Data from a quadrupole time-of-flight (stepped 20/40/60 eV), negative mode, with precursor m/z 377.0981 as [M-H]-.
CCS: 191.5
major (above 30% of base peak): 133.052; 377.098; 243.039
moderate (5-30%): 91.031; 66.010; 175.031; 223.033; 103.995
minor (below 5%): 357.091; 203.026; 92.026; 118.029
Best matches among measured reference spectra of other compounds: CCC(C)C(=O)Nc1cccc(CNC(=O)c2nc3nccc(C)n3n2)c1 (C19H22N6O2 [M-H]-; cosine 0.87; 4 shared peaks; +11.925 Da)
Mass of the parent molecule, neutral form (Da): 378.1052
Candidate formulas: C16H13F3N6O2 (+0.4 ppm), C11H27N2O6PS2 (+1.5 ppm), C21H21ClF2S (+8.8 ppm); 152 CHNOPSFCl formulas within 10 ppm
Determine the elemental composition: C16H13F3N6O2
Unsaturation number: 12
Can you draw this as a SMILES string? Cc1ccnc2nc(C(=O)Nc3cccc(C(=O)NCC(F)(F)F)c3)nn12
